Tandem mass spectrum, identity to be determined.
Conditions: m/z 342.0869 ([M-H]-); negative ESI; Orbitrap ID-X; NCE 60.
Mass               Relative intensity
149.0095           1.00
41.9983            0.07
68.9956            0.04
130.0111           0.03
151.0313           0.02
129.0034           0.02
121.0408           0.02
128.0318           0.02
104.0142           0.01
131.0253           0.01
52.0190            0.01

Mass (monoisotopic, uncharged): 343.0944
Fragmentation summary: 130.0111 C5H2F2NO-; 68.9956 CF3-; 41.9983 CNO-
What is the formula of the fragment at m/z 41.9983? CNO-
Molecular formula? C15H13F4N3O2
Hydrogen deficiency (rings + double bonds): 9
Substructures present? amide; benzene ring; trifluoromethyl; aryl fluoride
Any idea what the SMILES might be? Cc1ccc(F)cc1NC(=O)C(C)n1nc(C(F)(F)F)ccc1=O
